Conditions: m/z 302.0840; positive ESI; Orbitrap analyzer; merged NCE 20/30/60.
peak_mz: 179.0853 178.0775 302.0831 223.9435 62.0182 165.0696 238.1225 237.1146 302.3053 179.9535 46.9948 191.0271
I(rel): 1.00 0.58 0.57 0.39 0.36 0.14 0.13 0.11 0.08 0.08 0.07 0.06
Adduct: [M+H]+
Formula: C16H15NO3S
Fragments: 179.0853 C14H11+; 178.0775 C14H10+; 165.0696 C13H9+
Smiles: CNC(=O)C1c2ccccc2-c2ccccc2CS1(=O)=O
